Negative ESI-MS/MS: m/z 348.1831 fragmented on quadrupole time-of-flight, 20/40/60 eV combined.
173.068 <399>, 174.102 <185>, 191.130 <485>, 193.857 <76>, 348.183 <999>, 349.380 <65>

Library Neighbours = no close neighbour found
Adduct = [M-H]-
Formula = C20H23N5O
Fragments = 191.130 C10H15N4-, 174.102 C10H12N3-
Groups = amide; benzene ring; indole; piperidine
Smiles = Cc1ccc2cc(C(=O)N3CCC(c4n[nH]c(C5CC5)n4)CC3)[nH]c2c1
